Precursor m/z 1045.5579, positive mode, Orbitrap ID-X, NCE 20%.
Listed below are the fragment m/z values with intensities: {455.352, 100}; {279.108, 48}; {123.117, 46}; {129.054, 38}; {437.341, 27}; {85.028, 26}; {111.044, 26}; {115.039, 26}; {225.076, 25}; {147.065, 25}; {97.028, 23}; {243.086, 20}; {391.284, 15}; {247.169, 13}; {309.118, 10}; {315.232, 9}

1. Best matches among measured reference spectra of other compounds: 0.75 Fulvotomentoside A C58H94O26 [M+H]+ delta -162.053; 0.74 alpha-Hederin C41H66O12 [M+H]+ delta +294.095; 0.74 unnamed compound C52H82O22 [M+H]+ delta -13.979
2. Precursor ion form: [M+H]+
3. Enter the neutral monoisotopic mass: 1044.5505
4. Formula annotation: C52H84O21
5. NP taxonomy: Terpenoids; Triterpenoids; Dammarane and Protostane triterpenoids
6. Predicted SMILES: CC(C)=CC1CC(C)(O)C2C3CCC4C5(C)CCC(OC6OCC(O)C(OC7OC(CO)C(O)C(O)C7OC7OCC(O)C(O)C7O)C6OC6OC(C)C(O)C(O)C6O)C(C)(C)C5CCC4(C)C34COC2(C4)O1
7. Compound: Jujuboside B
8. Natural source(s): Ziziphus jujuba, Ziziphus spina-christi, Hovenia dulcis
